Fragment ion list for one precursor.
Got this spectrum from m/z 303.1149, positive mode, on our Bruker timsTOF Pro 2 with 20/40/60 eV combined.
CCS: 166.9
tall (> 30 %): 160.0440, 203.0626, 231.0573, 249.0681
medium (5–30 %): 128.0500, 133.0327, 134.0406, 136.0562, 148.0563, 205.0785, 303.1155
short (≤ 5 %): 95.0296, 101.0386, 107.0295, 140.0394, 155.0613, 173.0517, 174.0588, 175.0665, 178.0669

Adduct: [M+H]+. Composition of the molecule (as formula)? C16H15FN2O3. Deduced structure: Cc1cc(=O)c(C(=O)OCC2CC2)nn1-c1ccccc1F. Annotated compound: cyclopropylmethyl 1-(2-fluorophenyl)-6-methyl-4-oxo-1,4-dihydropyridazine-3-carboxylate.
